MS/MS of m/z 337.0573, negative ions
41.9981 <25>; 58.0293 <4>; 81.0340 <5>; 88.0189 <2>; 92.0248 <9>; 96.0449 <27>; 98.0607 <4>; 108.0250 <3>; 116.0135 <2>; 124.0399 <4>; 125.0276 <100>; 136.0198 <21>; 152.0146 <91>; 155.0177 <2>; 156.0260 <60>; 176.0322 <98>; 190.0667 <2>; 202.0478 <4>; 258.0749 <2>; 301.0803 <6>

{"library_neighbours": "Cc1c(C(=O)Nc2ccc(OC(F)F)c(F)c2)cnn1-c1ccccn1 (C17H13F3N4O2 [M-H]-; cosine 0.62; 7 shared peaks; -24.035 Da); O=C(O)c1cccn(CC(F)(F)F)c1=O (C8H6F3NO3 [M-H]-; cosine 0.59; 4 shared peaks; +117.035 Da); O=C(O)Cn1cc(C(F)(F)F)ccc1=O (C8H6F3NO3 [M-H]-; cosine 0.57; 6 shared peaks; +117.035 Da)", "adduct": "[M+Cl]-", "neutral_mass": "302.0878", "candidate_formulas": "C13H13F3N2O3 (+0.2 ppm), C10H18Cl2F2N4 (+0.8 ppm), C8H19FN4O3S2 (-1.2 ppm), C7H14F3N6O2P (+3.7 ppm), C9H15N6O4P (-4.4 ppm); 27 CHNOPSFCl formulas within 5 ppm", "formula": "C13H13F3N2O3", "precursor_ion": "C13H13ClF3N2O3-", "neutral_losses": "ClH (hydrogen chloride) to 301.0803", "smiles": "O=C1CCCC(C(=O)Nc2ccc(OC(F)F)c(F)c2)N1", "instrument": "Orbitrap ID-X", "collision_energy": "NCE 60%"}
